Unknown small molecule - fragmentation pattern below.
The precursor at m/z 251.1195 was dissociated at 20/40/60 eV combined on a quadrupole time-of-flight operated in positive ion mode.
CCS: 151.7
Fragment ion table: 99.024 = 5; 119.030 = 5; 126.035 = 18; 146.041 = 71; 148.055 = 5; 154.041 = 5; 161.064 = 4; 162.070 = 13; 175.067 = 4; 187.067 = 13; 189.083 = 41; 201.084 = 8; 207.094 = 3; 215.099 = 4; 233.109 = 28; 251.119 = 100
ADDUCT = [M+H]+
NEUTRAL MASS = 250.1118
PRECURSOR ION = C13H16FN2O2+
FORMULA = C13H15FN2O2
RDBE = 7
GROUPS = alcohol, benzene ring, pyridine, aryl fluoride
SMILES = OCCN(CCO)c1ccc2ccc(F)cc2n1
